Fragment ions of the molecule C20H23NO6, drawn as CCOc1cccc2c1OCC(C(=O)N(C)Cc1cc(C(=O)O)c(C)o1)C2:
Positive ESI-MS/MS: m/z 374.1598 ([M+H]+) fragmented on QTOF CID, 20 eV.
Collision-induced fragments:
m/z (Th)	Intensity	Ion
374.1613	19	C20H24NO6+
356.1505	34	C20H22NO5+
248.1290	5	C14H18NO3+
236.1289	28	C13H18NO3+
234.1133	4	C13H16NO3+
205.0874	2	C12H13O3+
177.0915	6	C11H13O2+
139.0394	100	C7H7O3+
123.0444	4	C7H7O2+
121.0289	4	C7H5O2+
